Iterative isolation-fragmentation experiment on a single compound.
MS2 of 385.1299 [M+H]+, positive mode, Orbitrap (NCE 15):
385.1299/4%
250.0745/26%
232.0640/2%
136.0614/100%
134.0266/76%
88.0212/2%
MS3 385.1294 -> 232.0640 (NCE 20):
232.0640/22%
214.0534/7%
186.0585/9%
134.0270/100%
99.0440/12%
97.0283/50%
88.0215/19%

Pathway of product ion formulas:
C14H21N6O5S+ -(C5H7N5O)-> C9H14NO4S+
FORMULA: C14H20N6O5S
CLASS: 5-deoxyribonucleosides / 5-deoxy-5-thionucleosides
NAME: S-adenosylhomocysteine
SMILES: O=C(O)C(N)CCSCC1OC(n2cnc3c(N)ncnc32)C(O)C1O
MAIN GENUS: Homo
